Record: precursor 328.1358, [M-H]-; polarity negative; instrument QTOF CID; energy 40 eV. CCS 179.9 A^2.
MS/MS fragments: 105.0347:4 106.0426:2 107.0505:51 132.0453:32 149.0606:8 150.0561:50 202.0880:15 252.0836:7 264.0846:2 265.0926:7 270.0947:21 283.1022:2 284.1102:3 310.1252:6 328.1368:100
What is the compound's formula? C19H20FNO3
Report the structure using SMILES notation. Cc1ccc(C(=O)NC2(c3ccc(F)cc3)CCOCC2)c(O)c1
Give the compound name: N-[4-(4-fluorophenyl)oxan-4-yl]-2-hydroxy-4-methylbenzamide
